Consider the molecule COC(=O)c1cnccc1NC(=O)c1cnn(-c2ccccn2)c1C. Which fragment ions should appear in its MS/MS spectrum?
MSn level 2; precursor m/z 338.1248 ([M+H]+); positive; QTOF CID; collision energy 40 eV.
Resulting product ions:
[
> 78.035 5 C5H4N+
> 145.041 10 C8H5N2O+
> 186.067 100 C10H8N3O+
]
CCS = 183.1
